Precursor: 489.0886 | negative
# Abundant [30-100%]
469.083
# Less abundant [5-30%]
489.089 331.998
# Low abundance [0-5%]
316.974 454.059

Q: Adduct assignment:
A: [M-H]-
Q: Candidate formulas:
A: C23H21Cl2FN4O3 (-3.3 ppm), C12H24ClF4N6O4PS (+3.4 ppm), C24H19ClN6O2S (-4.1 ppm), C13H24ClN6O10P (-4.3 ppm), C21H22N4O6S2 (-4.5 ppm); 259 CHNOPSFCl formulas within 5 ppm
Q: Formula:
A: C23H21Cl2FN4O3
Q: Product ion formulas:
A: 469.083 C23H19Cl2N4O3-, 331.998 C15H8Cl2N3O2-
Q: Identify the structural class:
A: Benzodiazines
Q: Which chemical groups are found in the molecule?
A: amide, methoxy, aniline nitrogen, benzene ring, piperidine, pyrimidine, aryl fluoride
Q: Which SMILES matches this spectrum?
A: Fc1c(Nc2ncnc3cc(OC)c(OC4CCN(C(=O)C=C)CC4)cc23)ccc(Cl)c1Cl
Q: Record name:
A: Poziotinib
Q: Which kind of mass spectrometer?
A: Orbitrap ID-X
Q: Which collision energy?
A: NCE 20%
